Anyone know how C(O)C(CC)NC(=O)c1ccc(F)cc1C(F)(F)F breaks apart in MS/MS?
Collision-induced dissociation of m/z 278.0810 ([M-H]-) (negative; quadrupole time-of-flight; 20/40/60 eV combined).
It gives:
163.017(100%)
114.056(19%)
278.082(18%)
102.999(13%)
143.011(9%)
123.006(5%)
92.995(2%)
